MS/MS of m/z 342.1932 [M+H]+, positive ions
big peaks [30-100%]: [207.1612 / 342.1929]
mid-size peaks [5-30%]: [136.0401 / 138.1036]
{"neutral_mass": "341.1852", "candidate_formulas": "C15H24FN5O3 (-1.2 ppm), C18H23N5O2 (+2.2 ppm), C18H31NOS2 (+3.6 ppm), C14H29ClFN3O3 (-6.5 ppm), C15H33ClNO3P (-8.0 ppm); 32 CHNOPSFCl formulas within 10 ppm", "formula": "C18H23N5O2", "groups": "amide; pyridine; pyrrolidine", "smiles": "O=C(Cn1ccccc1=O)N1CCCC1c1nnc2n1CCCCC2", "instrument": "Bruker timsTOF Pro 2", "collision_energy": "20 eV", "ccs": "176.6"}
